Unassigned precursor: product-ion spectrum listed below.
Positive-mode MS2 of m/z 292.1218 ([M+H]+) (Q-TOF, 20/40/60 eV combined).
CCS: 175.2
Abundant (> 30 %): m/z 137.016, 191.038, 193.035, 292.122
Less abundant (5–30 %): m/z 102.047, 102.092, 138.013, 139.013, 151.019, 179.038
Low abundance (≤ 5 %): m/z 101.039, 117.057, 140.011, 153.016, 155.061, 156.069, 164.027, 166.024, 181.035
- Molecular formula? C15H18ClN3O
- 2D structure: CC(C)(C)C(=O)NCc1nc(-c2ccc(Cl)cc2)c[nH]1
